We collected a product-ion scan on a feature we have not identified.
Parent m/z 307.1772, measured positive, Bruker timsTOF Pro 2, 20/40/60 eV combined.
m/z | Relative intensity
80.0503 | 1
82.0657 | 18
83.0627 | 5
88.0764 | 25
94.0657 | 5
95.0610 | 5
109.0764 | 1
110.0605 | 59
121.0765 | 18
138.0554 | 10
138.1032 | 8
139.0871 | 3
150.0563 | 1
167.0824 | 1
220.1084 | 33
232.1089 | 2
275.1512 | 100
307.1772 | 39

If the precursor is [M+H]+, then M = 307.1772 - 1.0073 = 306.1699 Da.
10 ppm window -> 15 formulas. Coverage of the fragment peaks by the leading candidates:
C15H22N4O3 +2.4 ppm, 97%
C10H23ClN8O +5.2 ppm, 54%
C9H23N8O2P +5.8 ppm, 53%
C10H20F2N8O -9.4 ppm, 48%
Looks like C15H22N4O3 is the answer: fragments fit, +2.4 ppm, RDBE 7.
So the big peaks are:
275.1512 C14H19N4O2+, loss of methanol (CH4O)
220.1084 C11H14N3O2+, loss of C4H9NO
121.0765 C7H9N2+, loss of C8H14N2O3
110.0605 C6H8NO+, loss of C9H15N3O2
88.0764 C4H10NO+, loss of C11H13N3O2
Interpreted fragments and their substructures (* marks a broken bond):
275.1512 *CCN1CC(C(=O)N2CC(n3cc(C)cn3)C2)CC1=O
220.1084 *C(=O)CC(*)C(=O)N1CC(n2cc(C)cn2)C1
121.0765 *CC(C*)n1cc(C)cn1
110.0605 *CCN1CC(*)CC1=O
The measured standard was 1-(2-methoxyethyl)-4-[3-(4-methyl-1H-pyrazol-1-yl)azetidine-1-carbonyl]pyrrolidin-2-one (C15H22N4O3), SMILES COCCN1CC(C(=O)N2CC(n3cc(C)cn3)C2)CC1=O.
